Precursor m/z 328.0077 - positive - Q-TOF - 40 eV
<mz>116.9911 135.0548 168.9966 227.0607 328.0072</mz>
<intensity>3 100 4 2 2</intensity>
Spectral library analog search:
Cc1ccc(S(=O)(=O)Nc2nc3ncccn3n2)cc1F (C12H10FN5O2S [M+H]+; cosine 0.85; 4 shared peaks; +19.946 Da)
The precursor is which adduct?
[M+H]+
Formula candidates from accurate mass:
C7H6F5NO8 (-2.9 ppm), C11H7ClFN5O2S (+3.4 ppm), C9H11Cl2N3O6 (-6.3 ppm), C14H3F2N5OS (-6.8 ppm), C8H7F2N3O7S (+9.6 ppm); 85 CHNOPSFCl formulas within 10 ppm
Suggest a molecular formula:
C11H7ClFN5O2S
Write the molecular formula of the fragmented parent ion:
C11H8ClFN5O2S+
SMILES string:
c1ccnc2nc(NS(=O)(=O)c3cc(F)ccc3Cl)nn12
